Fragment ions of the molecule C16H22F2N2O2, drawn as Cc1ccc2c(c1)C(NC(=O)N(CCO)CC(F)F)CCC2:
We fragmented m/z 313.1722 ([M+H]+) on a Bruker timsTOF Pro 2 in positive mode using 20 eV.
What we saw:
| m/z | rel. int. | ion |
|---|---|---|
| 313.173 | 72 | C16H23F2N2O2+ |
| 169.079 | 208 | C5H11F2N2O2+ |
| 145.102 | 999 |  |
| 126.073 | 555 | C4H10F2NO+ |
| 108.063 | 70 | C4H8F2N+ |
